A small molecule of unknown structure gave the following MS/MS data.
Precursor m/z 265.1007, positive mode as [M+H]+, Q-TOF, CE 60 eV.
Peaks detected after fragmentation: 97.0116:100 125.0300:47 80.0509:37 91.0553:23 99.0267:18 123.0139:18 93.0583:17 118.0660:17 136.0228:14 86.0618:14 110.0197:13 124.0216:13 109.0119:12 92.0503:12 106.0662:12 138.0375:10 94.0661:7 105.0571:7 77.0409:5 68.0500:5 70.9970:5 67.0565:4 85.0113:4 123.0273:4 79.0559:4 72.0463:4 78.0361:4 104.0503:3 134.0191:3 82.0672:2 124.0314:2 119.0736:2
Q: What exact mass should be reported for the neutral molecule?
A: 264.0932
Q: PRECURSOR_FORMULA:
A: C13H17N2O2S+
Q: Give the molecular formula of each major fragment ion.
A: 136.0228 C7H6NS+, 125.0300 C6H7NS+, 123.0139 C6H5NS+, 118.0660 C8H8N+, 99.0267 C5H7S+, 97.0116 C5H5S+, 93.0583 C6H7N+, 80.0509 C5H6N+
Q: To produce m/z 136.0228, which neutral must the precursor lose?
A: C6H11NO2
Q: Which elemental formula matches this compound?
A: C13H16N2O2S
Q: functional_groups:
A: amide, nitrile, morpholine, thiophene
Q: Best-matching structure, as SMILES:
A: O=C(CCCC#N)N1CCOC(c2cccs2)C1
Q: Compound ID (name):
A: 5-oxo-5-[2-(thiophen-2-yl)morpholin-4-yl]pentanenitrile
